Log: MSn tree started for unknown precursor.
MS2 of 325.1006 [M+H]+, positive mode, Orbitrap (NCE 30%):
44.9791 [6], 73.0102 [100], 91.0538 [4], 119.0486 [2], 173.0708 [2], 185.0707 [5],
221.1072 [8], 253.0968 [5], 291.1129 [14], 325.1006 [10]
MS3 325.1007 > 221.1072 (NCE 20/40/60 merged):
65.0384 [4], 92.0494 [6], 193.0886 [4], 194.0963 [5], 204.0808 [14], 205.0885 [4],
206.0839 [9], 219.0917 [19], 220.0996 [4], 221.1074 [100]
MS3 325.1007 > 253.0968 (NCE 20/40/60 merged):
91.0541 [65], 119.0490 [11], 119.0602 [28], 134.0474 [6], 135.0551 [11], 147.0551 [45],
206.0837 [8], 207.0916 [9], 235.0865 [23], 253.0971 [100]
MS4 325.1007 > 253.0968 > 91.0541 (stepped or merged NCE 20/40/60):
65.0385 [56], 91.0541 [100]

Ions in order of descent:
C18H17N2O2S+ -(C3H4O2S)-> C15H13N2+
C18H17N2O2S+ -(C3H4S)-> C15H13N2O2+ -(C8H6N2O2)-> C7H7+
Composition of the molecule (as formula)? C18H16N2O2S. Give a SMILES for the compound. c1ccc2c(c1)n(CC(=O)c1ccccc1)c(=O)n2CC1CS1.
